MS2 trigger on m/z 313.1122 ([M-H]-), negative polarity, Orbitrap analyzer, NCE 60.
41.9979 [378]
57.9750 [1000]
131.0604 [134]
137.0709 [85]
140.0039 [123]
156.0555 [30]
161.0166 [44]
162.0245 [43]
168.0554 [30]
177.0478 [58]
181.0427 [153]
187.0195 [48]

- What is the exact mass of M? 314.1201
- MolecularFormula: C16H18N4OS
- Main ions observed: 181.0427 C8H9N2OS-, 131.0604 C8H7N2-, 41.9979 CNO-
- Sum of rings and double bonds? 10
- Annotated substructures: thioether; benzene ring; imidazole; pyrimidine
- Connectivity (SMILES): CCCc1cc(=O)nc(SCc2nc3ccccc3n2C)[nH]1
